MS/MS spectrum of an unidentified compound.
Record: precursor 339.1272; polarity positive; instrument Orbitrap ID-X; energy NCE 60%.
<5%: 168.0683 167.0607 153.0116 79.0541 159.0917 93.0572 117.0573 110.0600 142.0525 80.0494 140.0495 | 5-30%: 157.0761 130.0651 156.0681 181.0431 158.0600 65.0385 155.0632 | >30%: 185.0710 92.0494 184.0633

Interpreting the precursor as [M+H]+ gives M = 339.1272 - 1.0073, i.e. 338.1199 Da.
36 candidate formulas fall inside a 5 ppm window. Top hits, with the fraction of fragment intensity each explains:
C17H20ClFN2O2 +0.6 ppm, 99%
C18H18N4OS -0.6 ppm, 98%
C15H19FN4O2S -4.0 ppm, 98%
Candidate C18H18N4OS preferred (-0.6 ppm, RDBE 12); candidates such as C17H20ClFN2O2 achieve the same coverage only with more heteroatom kinds.
Breaking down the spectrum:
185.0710 C11H9N2O+, loss of C7H10N2S
184.0633 C11H8N2O+, loss of C7H11N2S
181.0431 C8H9N2OS+, loss of C10H10N2
157.0761 C10H9N2+, loss of C8H10N2OS
156.0681 C10H8N2+, loss of C8H11N2OS
92.0494 C6H6N+, loss of C12H13N3OS
65.0385 C5H5+, loss of C13H14N4OS
Identity: 1-[(pyridin-4-yl)methyl]-N-(4,5,6,7-tetrahydro-1,3-benzothiazol-2-yl)-1H-pyrrole-2-carboxamide, C18H18N4OS, structure O=C(Nc1nc2c(s1)CCCC2)c1cccn1Cc1ccncc1.
Exact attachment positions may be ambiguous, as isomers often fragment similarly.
